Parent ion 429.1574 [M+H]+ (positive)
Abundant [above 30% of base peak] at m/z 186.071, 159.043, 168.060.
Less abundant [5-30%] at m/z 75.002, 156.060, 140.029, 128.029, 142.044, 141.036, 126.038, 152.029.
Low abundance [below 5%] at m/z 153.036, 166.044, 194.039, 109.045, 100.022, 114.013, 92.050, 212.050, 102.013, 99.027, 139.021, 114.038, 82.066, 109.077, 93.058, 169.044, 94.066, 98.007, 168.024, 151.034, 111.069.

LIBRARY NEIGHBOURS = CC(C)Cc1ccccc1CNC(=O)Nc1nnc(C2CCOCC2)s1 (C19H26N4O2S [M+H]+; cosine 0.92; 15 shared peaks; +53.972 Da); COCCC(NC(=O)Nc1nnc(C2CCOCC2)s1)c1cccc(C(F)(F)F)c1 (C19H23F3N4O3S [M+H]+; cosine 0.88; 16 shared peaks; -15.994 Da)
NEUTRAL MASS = 428.1494
FORMULA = C19H23F3N4O2S
FRAGMENTS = 159.043 C8H6F3+
SMILES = CCCC(NC(=O)Nc1nnc(C2CCOCC2)s1)c1cccc(C(F)(F)F)c1
INSTRUMENT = Bruker timsTOF Pro 2
COLLISION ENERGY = 60 eV
CCS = 204.4
